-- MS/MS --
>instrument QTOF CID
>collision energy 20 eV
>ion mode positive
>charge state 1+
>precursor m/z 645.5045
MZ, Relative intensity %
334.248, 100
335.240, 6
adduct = [2M+Na]+
formula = C17H33N3O2
